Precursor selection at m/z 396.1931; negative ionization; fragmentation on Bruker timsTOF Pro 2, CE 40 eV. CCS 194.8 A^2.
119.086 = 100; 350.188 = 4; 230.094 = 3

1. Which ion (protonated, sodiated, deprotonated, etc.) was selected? [M+HCOO]-
2. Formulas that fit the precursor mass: C21H25N3O2 (+0.6 ppm), C14H25N9S (-1.3 ppm), C15H27F2N3O4 (-5.9 ppm), C19H24F3N3 (+7.6 ppm); 31 CHNOPSFCl formulas within 10 ppm
3. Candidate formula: C21H25N3O2
4. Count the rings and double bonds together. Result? 11
5. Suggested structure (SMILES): CCc1ccccc1CC(=O)NCC1CC(=O)N(C)C1c1cccnc1
